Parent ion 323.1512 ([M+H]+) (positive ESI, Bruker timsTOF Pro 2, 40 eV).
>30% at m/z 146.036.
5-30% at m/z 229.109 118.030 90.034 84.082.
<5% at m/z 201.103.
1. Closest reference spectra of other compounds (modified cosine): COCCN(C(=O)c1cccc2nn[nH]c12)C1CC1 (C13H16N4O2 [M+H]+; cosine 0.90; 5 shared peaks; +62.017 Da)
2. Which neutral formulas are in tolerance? C13H21F3N4S (+0.1 ppm), C17H23ClN2O2 (-2.7 ppm), C18H18N4O2 (+2.9 ppm), C13H19ClN8 (+5.6 ppm), C11H15FN10O (+7.7 ppm); 38 CHNOPSFCl formulas within 10 ppm
3. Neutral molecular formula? C18H18N4O2
4. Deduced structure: c1ccccc1OCC1CCCN1C(=O)c1cccc2nn[nH]c12
